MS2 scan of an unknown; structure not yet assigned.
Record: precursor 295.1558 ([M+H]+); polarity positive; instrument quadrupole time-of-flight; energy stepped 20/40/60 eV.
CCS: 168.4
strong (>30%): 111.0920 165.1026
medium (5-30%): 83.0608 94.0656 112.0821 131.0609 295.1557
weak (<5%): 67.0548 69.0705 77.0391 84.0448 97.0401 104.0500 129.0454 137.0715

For [M+H]+ the neutral molecule weighs 295.1558 - 1.0073 = 294.1485.
21 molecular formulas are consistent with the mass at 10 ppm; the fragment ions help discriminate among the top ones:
C17H18N4O +1.6 ppm, 95%
C14H19FN4O2 -2.3 ppm, 95%
C15H23N2O2P -4.0 ppm, 95%
C16H23ClN2O -4.6 ppm, 94%
C14H22N4OS -9.9 ppm, 95%
Candidate C17H18N4O preferred (+1.6 ppm, RDBE 11); candidates such as C14H19FN4O2 achieve the same coverage only with more heteroatom kinds.
The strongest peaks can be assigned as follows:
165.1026 C9H13N2O+, loss of C8H6N2
137.0715 C7H9N2O+, loss of C10H10N2
131.0609 C8H7N2+, loss of C9H12N2O
111.0920 C6H11N2+, loss of C11H8N2O
83.0608 C4H7N2+, loss of C13H12N2O
Substructures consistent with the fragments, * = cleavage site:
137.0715 *c1nc(C2CCCC2)no1
Output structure C1(c2noc(C3CN(c4ccccc4C#N)C3)n2)CCCC1, formula C17H18N4O.
